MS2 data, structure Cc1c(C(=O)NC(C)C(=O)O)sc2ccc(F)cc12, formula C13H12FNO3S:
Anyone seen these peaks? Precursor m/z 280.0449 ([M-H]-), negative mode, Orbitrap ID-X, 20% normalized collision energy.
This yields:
peaks = [(280.0442, 258, "C13H11FNO3S-"), (236.0545, 131, "C12H11FNOS-"), (193.0486, 35), (165.0173, 999, "C9H6FS-"), (114.0192, 60, "C4H4NO3-"), (41.9981, 53, "CNO-")]
